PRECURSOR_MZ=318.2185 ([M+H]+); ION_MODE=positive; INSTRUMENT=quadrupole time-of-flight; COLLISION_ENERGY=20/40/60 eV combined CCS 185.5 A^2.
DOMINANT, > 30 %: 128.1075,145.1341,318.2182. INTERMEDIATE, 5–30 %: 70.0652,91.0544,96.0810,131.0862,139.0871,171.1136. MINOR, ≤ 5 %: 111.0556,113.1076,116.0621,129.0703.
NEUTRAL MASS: 317.2103
PRECURSOR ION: C18H28N3O2+
FRAGMENTS: 171.1136 C8H15N2O2+; 145.1341 C7H17N2O+; 139.0871 C7H11N2O+; 128.1075 C7H14NO+; 96.0810 C6H10N+
DIAGNOSTIC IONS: 91.0544 = benzyl/tropylium, 70.0652 = pyrrolinium (proline/pyrrolidine immonium)
FORMULA: C18H27N3O2
RDBE: 7
GROUPS: methoxy; tertiary amine; urea; benzene ring; pyrrolidine
SMILES: COCCN1CCC(NC(=O)NC2CC(c3ccccc3)C2)C1
